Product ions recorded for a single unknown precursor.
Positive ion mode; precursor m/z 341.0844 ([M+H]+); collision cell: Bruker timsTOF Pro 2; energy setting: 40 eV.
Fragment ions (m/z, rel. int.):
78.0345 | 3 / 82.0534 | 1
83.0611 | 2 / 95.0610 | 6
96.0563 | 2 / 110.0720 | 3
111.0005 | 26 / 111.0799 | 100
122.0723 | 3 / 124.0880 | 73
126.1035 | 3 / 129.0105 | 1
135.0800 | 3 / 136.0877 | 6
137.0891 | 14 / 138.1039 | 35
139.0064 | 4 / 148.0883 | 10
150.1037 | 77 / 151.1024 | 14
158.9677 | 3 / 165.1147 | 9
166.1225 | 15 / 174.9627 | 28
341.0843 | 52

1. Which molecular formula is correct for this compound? C14H17ClN4O2S
2. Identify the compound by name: 4-chloro-N-{2-ethyl-5H,6H,7H,8H-[1,2,4]triazolo[1,5-a]pyridin-6-yl}benzene-1-sulfonamide
3. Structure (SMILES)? C1Cc2nc(CC)nn2CC1NS(=O)(=O)c1ccc(Cl)cc1
